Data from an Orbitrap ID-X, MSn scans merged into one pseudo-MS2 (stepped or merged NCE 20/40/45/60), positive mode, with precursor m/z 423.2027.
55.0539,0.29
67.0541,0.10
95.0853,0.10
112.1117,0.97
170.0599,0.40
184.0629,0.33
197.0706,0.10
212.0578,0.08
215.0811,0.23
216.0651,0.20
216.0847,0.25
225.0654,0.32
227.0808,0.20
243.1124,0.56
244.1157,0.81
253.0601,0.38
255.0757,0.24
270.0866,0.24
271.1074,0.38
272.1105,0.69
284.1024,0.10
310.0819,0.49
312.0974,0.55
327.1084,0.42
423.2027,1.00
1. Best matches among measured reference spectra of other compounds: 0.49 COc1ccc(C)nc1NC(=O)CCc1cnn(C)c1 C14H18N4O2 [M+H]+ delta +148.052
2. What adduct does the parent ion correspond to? [M+H]+
3. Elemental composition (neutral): C23H26N4O4
4. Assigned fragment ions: 327.1084 C16H15N4O4+, 312.0974 C16H14N3O4+, 310.0819 C16H12N3O4+, 253.0601 C14H9N2O3+, 112.1117 C7H14N+
5. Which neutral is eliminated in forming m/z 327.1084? C7H12
6. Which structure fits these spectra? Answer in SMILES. COc1ccc(-n2c(=O)n(C)c(=O)c3cc(C(=O)NC4CCCCCC4)cnc32)cc1
7. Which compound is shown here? N-CYCLOHEPTYL-1-(4-METHOXYPHENYL)-3-METHYL-2,4-DIOXO-1H,2H,3H,4H-PYRIDO[2,3-D]PYRIMIDINE-6-CARBOXAMIDE
